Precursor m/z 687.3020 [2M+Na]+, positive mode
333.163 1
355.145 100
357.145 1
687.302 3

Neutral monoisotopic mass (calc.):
332.1558
Candidate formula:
C18H24N2O2S
Instrument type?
Bruker timsTOF Pro 2
Which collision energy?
20 eV
Collision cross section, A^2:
263.3
